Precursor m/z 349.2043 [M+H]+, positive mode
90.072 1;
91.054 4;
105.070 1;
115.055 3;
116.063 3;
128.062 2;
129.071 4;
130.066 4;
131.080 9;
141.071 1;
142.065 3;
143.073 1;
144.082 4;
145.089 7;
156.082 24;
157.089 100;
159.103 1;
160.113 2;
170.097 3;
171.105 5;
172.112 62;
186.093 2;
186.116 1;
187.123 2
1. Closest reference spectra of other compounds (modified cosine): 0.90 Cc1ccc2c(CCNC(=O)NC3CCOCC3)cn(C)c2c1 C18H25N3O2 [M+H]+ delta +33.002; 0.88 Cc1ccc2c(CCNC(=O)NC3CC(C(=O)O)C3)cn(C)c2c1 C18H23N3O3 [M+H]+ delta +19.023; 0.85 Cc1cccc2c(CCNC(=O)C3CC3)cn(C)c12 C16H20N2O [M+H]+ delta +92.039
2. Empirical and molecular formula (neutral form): C18H25FN4O2
3. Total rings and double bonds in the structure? 8
4. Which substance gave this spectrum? 2-({[2-(1,6-dimethyl-1H-indol-3-yl)ethyl]carbamoyl}amino)-N-(2-fluoroethyl)propanamide
5. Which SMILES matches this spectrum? Cc1ccc2c(CCNC(=O)NC(C)C(=O)NCCF)cn(C)c2c1
6. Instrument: Bruker timsTOF Pro 2
7. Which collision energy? 60 eV
8. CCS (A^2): 175.0
